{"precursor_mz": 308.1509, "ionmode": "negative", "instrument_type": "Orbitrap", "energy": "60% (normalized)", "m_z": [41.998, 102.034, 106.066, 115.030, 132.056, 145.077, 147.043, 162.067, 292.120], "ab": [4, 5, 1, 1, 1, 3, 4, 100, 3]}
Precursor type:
[M-H]-
Loss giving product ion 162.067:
C9H10N2
Marker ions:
41.998 = cyanate
Predicted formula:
C17H19N5O
Structural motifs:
amide, aniline nitrogen, nitrile, benzene ring, pyrazole
Give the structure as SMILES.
Cc1c(NC(=O)c2cc(C#N)cc(N(C)C)c2)n[nH]c1C1CC1
